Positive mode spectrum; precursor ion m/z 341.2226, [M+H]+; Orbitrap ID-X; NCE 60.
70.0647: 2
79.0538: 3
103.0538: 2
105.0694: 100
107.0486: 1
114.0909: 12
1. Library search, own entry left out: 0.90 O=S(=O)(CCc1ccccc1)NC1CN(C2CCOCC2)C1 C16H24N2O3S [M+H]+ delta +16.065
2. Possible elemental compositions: C21H28N2O2 (+0.7 ppm), C16H31F3N2S (-2.0 ppm), C15H34Cl2N4 (-2.1 ppm), C13H32N4O4S (+2.6 ppm); 15 CHNOPSFCl formulas within 5 ppm
3. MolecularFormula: C21H28N2O2
4. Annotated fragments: 114.0909 C6H12NO+; 105.0694 C8H9+
5. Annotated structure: Cc1ccc(COc2ccccc2CNCCN2CCOCC2)cc1
